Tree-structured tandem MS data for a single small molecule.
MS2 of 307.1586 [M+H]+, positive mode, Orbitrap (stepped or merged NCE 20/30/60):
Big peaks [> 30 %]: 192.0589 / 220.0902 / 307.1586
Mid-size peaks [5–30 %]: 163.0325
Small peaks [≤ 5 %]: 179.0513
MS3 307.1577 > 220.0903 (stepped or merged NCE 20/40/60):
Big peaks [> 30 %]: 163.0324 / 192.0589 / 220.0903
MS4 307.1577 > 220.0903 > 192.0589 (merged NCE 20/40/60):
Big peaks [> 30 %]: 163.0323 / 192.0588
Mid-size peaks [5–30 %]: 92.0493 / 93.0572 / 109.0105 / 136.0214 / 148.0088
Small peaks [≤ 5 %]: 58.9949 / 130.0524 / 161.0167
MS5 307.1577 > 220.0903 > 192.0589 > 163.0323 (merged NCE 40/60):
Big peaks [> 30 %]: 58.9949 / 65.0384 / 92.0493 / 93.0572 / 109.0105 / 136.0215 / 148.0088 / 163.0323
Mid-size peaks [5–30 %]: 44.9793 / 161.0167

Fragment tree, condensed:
C15H23N4OS+ -(C4H9NO)-> C11H14N3S+ -(C2H4)-> C9H10N3S+ -(CH3N)-> C8H7N2S+
Which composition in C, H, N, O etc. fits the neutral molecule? C15H22N4OS. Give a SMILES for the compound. Cc1sc2ncnc(NCCCN3CCOCC3)c2c1C.
